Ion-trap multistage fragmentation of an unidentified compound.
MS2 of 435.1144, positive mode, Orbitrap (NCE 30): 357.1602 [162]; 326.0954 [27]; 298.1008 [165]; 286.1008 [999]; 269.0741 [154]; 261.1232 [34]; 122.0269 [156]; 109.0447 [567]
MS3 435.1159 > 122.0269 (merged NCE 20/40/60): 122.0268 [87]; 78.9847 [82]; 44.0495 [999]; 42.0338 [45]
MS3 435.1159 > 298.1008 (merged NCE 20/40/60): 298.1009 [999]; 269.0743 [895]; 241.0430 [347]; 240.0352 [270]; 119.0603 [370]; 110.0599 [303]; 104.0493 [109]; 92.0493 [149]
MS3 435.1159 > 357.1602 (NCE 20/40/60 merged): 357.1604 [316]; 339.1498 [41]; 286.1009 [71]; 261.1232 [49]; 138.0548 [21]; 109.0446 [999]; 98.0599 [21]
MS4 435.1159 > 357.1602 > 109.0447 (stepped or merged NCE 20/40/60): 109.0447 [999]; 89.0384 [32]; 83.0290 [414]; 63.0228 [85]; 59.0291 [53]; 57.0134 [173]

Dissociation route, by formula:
C19H23N4O4S2+ -(C16H15N3O2S)-> C3H8NO2S+
C19H23N4O4S2+ -(C3H7NO3S)-> C16H16N3OS+
{"adduct": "[M+H]+", "formula": "C19H22N4O4S2", "smiles": "CCOc1cccc2sc(N(Cc3ccccn3)C(=O)CN(C)S(C)(=O)=O)nc12"}
